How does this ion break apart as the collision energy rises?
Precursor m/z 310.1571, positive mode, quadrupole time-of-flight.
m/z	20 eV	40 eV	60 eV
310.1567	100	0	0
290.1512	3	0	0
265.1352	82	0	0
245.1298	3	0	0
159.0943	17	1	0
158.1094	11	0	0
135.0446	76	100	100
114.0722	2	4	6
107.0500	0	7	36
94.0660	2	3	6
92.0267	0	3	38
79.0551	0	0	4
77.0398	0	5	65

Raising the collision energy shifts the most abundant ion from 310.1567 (C15H21FN3O3+) to 135.0446 (C8H7O2+).
Q: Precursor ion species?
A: [M+H]+
Q: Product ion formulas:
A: 265.1352 C14H18FN2O2+; 159.0943 C7H12FN2O+; 158.1094 C7H13FN3+; 135.0446 C8H7O2+
Q: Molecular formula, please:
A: C15H20FN3O3
Q: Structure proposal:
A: COc1ccc(C(=O)NCC2CC(F)CN2CC(N)=O)cc1
